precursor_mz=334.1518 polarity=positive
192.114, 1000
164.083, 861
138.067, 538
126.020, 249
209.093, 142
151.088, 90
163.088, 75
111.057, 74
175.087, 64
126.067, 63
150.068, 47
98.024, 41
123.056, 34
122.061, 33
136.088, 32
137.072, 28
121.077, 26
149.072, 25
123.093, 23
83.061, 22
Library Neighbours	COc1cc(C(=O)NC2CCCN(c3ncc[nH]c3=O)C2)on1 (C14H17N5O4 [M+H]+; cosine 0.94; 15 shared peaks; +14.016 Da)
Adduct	[M+H]+
Formula	C15H19N5O4
Precursor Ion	C15H20N5O4+
Fragments	209.093 C10H13N2O3+; 192.114 C10H14N3O+; 164.083 C8H10N3O+; 163.088 C9H11N2O+; 151.088 C8H11N2O+; 138.067 C6H8N3O+; 126.020 C5H4NO3+; 111.057 C5H7N2O+
Smiles	c1(C(=O)NC2CCCN(c3nccn(C)c3=O)C2)cc(OC)no1
Name	3-methoxy-N-[1-(4-methyl-3-oxo-3,4-dihydropyrazin-2-yl)piperidin-3-yl]-1,2-oxazole-5-carboxamide
Instrument	Bruker timsTOF Pro 2
Collision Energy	40 eV
Ccs	177.1
